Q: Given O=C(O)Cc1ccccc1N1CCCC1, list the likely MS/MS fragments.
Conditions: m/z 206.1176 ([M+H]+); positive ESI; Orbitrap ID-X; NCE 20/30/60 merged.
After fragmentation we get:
Large [> 30 %]: 118.0649 [C8H8N+],160.1120 [C11H14N+],206.1175 [C12H16NO2+] | Medium [5–30 %]: 91.0540 [C7H7+],117.0571 [C8H7N+],146.0600 [C9H8NO+],146.0964 [C10H12N+],158.0964 [C11H12N+],188.1069 [C12H14NO+] | Small [≤ 5 %]: 130.0650 [C9H8N+],147.1042 [C10H13N+]
